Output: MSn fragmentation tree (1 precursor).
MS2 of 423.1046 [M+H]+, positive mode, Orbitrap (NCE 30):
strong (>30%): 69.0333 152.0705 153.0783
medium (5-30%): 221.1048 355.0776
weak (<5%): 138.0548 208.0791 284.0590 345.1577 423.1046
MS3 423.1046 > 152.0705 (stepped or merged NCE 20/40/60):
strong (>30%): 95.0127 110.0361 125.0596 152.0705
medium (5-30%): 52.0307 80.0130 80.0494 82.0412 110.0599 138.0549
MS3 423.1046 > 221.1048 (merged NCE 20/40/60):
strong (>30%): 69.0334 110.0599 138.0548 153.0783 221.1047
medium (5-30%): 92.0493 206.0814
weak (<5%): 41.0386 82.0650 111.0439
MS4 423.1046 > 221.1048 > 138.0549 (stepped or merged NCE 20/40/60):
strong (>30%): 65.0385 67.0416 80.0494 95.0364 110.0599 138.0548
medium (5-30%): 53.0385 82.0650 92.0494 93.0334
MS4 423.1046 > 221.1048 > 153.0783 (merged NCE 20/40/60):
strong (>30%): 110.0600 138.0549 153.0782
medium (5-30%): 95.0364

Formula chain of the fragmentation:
C19H23N2O5S2+ -(C11H13NO3S2)-> C8H10NO2+
Which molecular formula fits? C19H22N2O5S2. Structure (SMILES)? COc1ccc(NS(=O)(=O)c2cc3c(s2)CCN(C(=O)C2CC2)C3)cc1OC. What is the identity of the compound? 5-CYCLOPROPANECARBONYL-N-(3,4-DIMETHOXYPHENYL)-4H,5H,6H,7H-THIENO[3,2-C]PYRIDINE-2-SULFONAMIDE.
